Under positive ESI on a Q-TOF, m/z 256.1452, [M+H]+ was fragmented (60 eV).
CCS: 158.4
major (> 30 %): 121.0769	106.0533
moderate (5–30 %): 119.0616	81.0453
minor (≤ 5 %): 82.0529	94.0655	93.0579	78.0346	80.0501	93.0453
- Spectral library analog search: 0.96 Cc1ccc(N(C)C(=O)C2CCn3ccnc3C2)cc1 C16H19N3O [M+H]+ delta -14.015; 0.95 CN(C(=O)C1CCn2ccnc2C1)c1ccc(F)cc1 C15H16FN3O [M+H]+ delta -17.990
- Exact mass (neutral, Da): 255.1372
- Molecular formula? C15H17N3O
- Structure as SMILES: CN(C(=O)C1CCn2ccnc2C1)c1ccccc1
